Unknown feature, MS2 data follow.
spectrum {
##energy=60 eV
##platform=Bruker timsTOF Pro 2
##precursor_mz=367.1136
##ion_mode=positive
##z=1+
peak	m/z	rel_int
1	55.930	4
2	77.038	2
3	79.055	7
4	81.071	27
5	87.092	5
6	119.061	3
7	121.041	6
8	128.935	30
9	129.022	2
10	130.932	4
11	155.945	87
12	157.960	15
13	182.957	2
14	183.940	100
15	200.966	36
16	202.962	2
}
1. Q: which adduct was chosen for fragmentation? [M+H]+
2. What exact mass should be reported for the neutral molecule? 366.1055
3. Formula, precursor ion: C16H24BrN4O+
4. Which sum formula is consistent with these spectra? C16H23BrN4O
5. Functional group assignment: amide; secondary amine; tertiary amine; pyridine; piperazine; aryl bromide
6. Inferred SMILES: N(C(=O)c1ccncc1Br)C1CCC(N2CCNCC2)CC1
7. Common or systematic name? 3-bromo-N-[4-(piperazin-1-yl)cyclohexyl]pyridine-4-carboxamide
